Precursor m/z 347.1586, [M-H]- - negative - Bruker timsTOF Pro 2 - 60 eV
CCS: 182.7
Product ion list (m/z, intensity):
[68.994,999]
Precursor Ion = C16H22F3N2O3-
Fragments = 68.994 CF3-
Formula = C16H23F3N2O3
Rdbe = 5
Groups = amide; piperidine; trifluoromethyl
Smiles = O=C(CC1CC1)N1CCC(C2OCCC2NC(=O)C(F)(F)F)CC1
